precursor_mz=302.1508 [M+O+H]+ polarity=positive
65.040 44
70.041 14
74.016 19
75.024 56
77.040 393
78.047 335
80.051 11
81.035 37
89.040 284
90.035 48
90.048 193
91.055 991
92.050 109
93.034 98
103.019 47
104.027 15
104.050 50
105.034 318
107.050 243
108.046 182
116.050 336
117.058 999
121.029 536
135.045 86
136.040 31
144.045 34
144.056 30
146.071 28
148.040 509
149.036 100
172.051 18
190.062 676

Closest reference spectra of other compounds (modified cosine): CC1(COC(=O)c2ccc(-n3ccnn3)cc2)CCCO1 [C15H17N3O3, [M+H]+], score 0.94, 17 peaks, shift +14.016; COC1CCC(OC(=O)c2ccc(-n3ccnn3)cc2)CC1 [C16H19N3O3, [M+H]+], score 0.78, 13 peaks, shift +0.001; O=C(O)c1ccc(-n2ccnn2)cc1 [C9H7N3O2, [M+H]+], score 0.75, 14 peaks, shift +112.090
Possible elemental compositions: C8H21ClFN7O (+2.1 ppm), C7H21FN7O2P (+2.7 ppm), C16H19N3O2 (+3.1 ppm), C8H23N5O4S (+5.4 ppm); 20 CHNOPSFCl formulas within 10 ppm
Chemical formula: C16H19N3O2
Formula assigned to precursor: C16H20N3O3+
Key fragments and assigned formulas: 121.029 C7H5O2+, 117.058 C8H7N+, 91.055 C7H7+
Fingerprint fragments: 77.040 = phenyl
Give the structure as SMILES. O=c1[nH]c(C)ccc1C(=O)Nc1ccccc1N(C)CC
Which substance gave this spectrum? N-{2-[ethyl(methyl)amino]phenyl}-6-methyl-2-oxo-1,2-dihydropyridine-3-carboxamide
Which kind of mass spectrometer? Bruker timsTOF Pro 2
Collision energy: 60 eV
CCS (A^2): 185.9
